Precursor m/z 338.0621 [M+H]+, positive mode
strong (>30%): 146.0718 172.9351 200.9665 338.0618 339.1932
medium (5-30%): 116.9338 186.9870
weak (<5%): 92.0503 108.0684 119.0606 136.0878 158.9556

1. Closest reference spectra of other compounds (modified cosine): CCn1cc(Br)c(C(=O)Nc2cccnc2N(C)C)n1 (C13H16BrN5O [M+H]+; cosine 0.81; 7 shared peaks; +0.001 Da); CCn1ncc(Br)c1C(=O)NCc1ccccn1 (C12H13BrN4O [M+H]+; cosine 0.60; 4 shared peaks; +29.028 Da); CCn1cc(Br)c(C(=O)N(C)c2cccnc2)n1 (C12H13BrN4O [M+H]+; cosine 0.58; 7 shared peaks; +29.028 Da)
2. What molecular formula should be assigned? C13H16BrN5O
3. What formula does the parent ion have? C13H17BrN5O+
4. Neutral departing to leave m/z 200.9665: C7H11N3
5. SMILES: c1(Br)cnn(CC)c1C(=O)Nc1cccnc1N(C)C
6. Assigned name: 4-bromo-N-[2-(dimethylamino)pyridin-3-yl]-1-ethyl-1H-pyrazole-5-carboxamide
7. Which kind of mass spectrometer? Bruker timsTOF Pro 2
8. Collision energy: stepped 20/40/60 eV
9. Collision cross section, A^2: 169.1
